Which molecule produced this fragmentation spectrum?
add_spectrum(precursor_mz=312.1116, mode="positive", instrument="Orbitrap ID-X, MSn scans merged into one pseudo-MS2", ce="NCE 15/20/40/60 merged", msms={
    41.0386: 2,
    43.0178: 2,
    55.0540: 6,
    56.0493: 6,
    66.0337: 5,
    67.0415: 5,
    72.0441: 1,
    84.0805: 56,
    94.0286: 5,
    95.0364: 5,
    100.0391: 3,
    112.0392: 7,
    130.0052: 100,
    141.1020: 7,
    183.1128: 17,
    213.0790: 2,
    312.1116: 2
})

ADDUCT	[M+H]+
NEUTRAL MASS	311.1037
PRECURSOR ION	C14H19ClN3O3+
FRAGMENTS	183.1128 C9H15N2O2+, 130.0052 C5H5ClNO+, 84.0805 C5H10N+
DIAGNOSTIC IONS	84.0805 = tetrahydropyridinium (piperidine type)
FORMULA	C14H18ClN3O3
RDBE	7
GROUPS	amide, pyridine, piperidine, aryl chloride
SMILES	CC(=O)NCC(=O)N1CCC(Oc2ccncc2Cl)CC1
